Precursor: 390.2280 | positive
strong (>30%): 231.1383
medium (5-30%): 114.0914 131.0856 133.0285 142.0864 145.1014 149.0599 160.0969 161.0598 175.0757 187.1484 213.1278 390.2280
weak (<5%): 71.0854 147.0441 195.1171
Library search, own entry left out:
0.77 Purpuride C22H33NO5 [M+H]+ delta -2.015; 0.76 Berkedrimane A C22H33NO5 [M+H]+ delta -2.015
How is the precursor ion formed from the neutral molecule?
[M+H-H2O]+
Formula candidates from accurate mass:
C22H33NO6 (+1.2 ppm), C20H35F2NO3S (+1.8 ppm), C20H38FNO2S2 (-3.7 ppm); 25 CHNOPSFCl formulas within 5 ppm
What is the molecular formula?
C22H33NO6
Into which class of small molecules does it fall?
Naphthofurans
To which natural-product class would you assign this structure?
Terpenoids > Sesquiterpenoids
Proposed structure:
C12(C)C(OC(=O)C(NC(C)=O)C(C)C)CCC(C)(C)C1CC=C1C(=O)OCC12O
Structure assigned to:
Berkedrimane B
Instrument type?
Orbitrap ID-X
Energy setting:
NCE 15
